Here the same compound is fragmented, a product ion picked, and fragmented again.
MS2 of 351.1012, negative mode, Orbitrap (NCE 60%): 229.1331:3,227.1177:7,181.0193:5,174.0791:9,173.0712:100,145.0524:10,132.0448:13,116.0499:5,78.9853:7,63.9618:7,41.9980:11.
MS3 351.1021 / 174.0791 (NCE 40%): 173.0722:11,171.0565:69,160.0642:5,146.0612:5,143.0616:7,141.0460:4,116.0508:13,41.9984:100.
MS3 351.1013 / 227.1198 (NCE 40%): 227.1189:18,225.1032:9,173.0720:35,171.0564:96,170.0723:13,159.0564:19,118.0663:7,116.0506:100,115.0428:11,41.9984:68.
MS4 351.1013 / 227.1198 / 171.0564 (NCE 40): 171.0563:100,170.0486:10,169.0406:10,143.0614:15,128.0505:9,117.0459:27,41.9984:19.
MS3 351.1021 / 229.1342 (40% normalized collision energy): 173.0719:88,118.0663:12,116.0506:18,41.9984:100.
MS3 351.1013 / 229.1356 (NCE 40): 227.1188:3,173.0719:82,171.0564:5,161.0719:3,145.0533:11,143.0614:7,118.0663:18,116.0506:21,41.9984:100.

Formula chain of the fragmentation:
C16H19N2O5S-, minus C6H9O4S gives C10H10N2O-
C16H19N2O5S-, minus C2H4O4S gives C14H15N2O-, minus C4H8 gives C10H7N2O-
C16H19N2O5S-, minus C2H2O4S gives C14H17N2O-
C16H19N2O5S-, minus C2H2O4S gives C14H17N2O-
Question: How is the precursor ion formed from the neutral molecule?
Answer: [M-H]-
Question: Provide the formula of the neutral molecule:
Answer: C16H20N2O5S
Question: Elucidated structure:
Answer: CS(=O)(=O)N1CCc2cc(C(=O)N3CCCC(C(=O)O)C3)ccc21
